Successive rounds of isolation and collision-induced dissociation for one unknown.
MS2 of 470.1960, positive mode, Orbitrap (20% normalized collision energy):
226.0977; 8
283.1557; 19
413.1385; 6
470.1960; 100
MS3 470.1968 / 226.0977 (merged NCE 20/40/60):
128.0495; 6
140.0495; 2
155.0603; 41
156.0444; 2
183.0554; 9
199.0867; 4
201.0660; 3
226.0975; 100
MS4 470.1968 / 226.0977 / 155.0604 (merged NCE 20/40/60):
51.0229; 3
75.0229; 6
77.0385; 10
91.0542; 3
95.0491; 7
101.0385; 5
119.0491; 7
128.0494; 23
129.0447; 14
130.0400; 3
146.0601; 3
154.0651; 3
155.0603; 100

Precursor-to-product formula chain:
C24H29ClN5O3+, minus C11H17ClN2O2 gives C13H12N3O+, minus C3H5NO gives C10H7N2+
Question: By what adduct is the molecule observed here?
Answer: [M+H]+
Question: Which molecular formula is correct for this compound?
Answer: C24H28ClN5O3
Question: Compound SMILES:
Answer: COc1cc(OC)c(NC(=O)Nc2ccc3nc(N4CCN(C)CC4)cc(C)c3c2)cc1Cl
